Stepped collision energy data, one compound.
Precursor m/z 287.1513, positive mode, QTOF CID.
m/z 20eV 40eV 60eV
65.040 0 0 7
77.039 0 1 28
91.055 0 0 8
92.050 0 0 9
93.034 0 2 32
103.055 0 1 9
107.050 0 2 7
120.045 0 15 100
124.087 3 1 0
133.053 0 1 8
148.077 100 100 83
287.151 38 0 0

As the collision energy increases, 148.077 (C9H10NO+) gives way to 120.045 (C7H6NO+) as the dominant ion.
adduct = [M+H]+
formula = C15H18N4O2
smiles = Cc1cc(NC(=O)CN2CCOc3ccccc32)n(C)n1
